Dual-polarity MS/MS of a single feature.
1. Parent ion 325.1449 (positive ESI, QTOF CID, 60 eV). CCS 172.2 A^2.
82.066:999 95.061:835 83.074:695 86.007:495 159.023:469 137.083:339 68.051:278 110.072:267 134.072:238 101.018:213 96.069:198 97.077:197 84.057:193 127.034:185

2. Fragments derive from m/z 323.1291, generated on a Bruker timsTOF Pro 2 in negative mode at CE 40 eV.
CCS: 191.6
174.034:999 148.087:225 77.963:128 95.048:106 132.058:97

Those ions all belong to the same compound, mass 324.1376 from 325.1449 as [M+H]+; 324.1364 from 323.1291 as [M-H]-.
FORMULA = C13H20N6O2S
FRAGMENTS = from the [M-H]- precursor, 174.034 C5H8N3O2S-; 148.087 C8H10N3-; 132.058 C7H6N3-
SMILES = Cc1nc(C2CCCCN2S(=O)(=O)c2cn(C)c(C)n2)n[nH]1
